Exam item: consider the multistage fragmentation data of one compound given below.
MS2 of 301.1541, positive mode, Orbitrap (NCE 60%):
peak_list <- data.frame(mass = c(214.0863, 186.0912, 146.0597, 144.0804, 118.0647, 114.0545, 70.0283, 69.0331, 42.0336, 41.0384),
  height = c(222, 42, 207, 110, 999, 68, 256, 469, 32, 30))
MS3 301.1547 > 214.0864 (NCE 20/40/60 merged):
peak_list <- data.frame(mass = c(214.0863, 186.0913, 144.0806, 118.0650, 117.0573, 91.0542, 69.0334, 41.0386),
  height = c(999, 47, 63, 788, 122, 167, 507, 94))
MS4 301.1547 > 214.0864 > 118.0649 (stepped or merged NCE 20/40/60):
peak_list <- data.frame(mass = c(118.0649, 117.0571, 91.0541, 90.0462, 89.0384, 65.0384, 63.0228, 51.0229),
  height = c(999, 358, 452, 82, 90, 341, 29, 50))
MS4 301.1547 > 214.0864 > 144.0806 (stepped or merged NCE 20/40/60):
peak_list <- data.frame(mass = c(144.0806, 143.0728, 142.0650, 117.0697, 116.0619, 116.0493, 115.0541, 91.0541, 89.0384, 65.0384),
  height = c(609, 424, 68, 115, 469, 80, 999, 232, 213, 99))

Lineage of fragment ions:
C17H21N2O3+ -(C4H9NO)-> C13H12NO2+ -(C5H4O2)-> C8H8N+
C17H21N2O3+ -(C4H9NO)-> C13H12NO2+ -(C3H2O2)-> C10H10N+
Q: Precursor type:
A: [M+H]+
Q: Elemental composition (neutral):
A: C17H20N2O3
Q: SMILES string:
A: O=C(c1cccc2c1CCN2C(=O)C1CC1)N1CCOCC1
